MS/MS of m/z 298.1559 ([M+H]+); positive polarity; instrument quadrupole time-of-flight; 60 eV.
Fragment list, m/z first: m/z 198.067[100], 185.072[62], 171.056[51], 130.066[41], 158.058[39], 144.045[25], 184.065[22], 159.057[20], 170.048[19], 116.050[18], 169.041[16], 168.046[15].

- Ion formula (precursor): C17H20N3O2+
- Empirical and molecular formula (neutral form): C17H19N3O2
- What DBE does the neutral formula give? 10
- Can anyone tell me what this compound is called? 6-[2-(propan-2-yl)morpholin-4-yl]-8-oxa-3,5-diazatricyclo[7.4.0.0,2,7]trideca-1(9),2(7),3,5,10,12-hexaene
- Elucidated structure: CC(C)C1CN(c2ncnc3c2oc2ccccc23)CCO1
